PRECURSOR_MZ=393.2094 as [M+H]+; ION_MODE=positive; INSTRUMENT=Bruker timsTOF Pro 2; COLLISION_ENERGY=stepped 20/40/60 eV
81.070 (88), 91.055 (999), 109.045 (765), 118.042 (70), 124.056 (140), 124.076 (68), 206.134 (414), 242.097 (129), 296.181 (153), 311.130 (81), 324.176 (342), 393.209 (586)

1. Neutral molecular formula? C23H25FN4O
2. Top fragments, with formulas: 324.176 C21H23FNO+; 296.181 C20H23FN+; 242.097 C15H13FNO+; 206.134 C13H17FN+; 124.056 C7H7FN+; 109.045 C7H6F+; 91.055 C7H7+; 81.070 C6H9+
3. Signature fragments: 109.045 = fluorobenzyl; 91.055 = benzyl/tropylium
4. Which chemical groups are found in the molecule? amide; benzene ring; aryl fluoride
5. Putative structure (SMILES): O=C(c1ccc(Cn2cncn2)cc1)N(Cc1ccc(F)cc1)C1CCCCC1
